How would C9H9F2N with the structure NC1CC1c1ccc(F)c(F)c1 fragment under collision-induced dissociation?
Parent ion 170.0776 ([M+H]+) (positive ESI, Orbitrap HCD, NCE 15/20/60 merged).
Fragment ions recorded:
ms2:
  - moz: 153.051
    h: 100
    label: "C9H7F2+"
  - moz: 127.035
    h: 36
    label: "C7H5F2+"
  - moz: 133.045
    h: 28
    label: "C9H6F+"
  - moz: 151.035
    h: 12
  - moz: 107.029
    h: 3
    label: "C7H4F+"
  - moz: 101.020
    h: 3
